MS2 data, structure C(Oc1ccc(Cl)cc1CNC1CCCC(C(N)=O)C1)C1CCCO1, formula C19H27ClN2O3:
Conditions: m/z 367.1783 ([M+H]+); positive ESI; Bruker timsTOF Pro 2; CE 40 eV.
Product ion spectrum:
117.0704  21 / 141.0106  20 C7H6ClO+ / 146.0732  96 / 153.0481  26 C9H10Cl+ / 155.0260  54 C8H8ClO+ / 179.0258  18 C10H8ClO+ / 181.0417  100 C10H10ClO+ / 207.0581  13 C12H12ClO+.
Ion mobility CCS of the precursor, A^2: 185.5
